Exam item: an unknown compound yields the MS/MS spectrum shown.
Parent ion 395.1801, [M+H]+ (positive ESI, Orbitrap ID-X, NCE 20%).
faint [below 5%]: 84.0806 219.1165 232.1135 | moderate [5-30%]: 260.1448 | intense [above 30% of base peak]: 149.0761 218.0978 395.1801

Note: [M+H]+ assumed; M = 395.1801 - 1.0073 = 394.1728 Da.
Formula: C20H27FN2O3S, +0.5 ppm, RDBE 8 (one of 57 candidates at 5 ppm).
What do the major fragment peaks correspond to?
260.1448 C16H19FNO+, loss of C4H9NO2S
219.1165 C9H19N2O2S+, loss of C11H9FO
218.0978 C13H13FNO+, loss of C7H15NO2S
149.0761 C10H10F+, loss of C10H18N2O3S
Structure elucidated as O=C(N1CCC(N2CCS(=O)(=O)CC2)CC1)C1(c2cccc(F)c2)CCC1; its formula is C20H27FN2O3S.
